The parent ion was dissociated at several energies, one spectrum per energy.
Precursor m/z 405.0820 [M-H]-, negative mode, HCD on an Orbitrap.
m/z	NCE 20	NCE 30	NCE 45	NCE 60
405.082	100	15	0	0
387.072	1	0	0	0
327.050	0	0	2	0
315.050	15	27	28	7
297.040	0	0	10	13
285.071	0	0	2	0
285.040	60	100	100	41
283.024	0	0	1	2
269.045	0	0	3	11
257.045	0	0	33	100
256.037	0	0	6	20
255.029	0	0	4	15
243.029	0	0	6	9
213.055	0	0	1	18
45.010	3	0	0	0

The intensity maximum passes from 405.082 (C19H17O10-) at low energy to 257.045 (C14H9O5-) at high energy.
Q: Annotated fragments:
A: 315.050 C16H11O7-, 297.040 C16H9O6-, 285.040 C15H9O6-, 269.045 C15H9O5-, 257.045 C14H9O5-, 256.037 C14H8O5-, 255.029 C14H7O5-, 213.055 C13H9O3-
Q: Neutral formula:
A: C19H18O10
Q: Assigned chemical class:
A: Organoheterocyclic compounds > Benzopyrans
Q: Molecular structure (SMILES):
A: O=c1c2cc(O)ccc2oc2cc(O)c(C3OC(CO)C(O)C(O)C3O)c(O)c12
Q: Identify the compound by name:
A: Neolancerin
Q: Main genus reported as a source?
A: Hypericum
